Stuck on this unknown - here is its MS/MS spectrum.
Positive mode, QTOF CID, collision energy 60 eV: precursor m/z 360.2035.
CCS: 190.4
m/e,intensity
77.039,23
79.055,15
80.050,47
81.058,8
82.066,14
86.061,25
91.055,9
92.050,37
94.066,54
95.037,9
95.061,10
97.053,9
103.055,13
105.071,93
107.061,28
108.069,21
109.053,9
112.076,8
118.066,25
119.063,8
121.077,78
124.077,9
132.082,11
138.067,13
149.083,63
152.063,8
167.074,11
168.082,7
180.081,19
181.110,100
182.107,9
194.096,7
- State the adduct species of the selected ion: [M+H]+
- Deduce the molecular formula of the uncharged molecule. C18H25N5O3
- Title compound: 2-[(3S,4S)-3-methoxy-4-(1H-1,2,3-triazol-4-yl)pyrrolidin-1-yl]-N-{[2-(methoxymethyl)phenyl]methyl}acetamide
- Candidate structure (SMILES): COC1CN(CC(=O)NCc2ccccc2COC)CC1c1c[nH]nn1
